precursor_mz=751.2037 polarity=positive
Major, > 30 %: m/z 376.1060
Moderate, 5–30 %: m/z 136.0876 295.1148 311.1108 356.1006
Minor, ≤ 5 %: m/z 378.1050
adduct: [2M+H]+
formula: C14H16F3N5O2S
smiles: Cc1nnc(CNc2ccc(S(N)(=O)=O)cc2C(F)(F)F)n1C1CC1
instrument: Bruker timsTOF Pro 2
collision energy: 40 eV
ccs: 238.8
